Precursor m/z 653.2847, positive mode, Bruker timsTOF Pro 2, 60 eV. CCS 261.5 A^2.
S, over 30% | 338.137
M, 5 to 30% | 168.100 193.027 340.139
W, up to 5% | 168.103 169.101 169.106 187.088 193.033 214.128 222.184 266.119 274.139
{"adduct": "[2M+Na]+", "neutral_mass": "315.1471", "formula": "C18H21NO4", "smiles": "COCC1(O)CCN(C(=O)c2cc3ccccc3cc2O)CC1"}
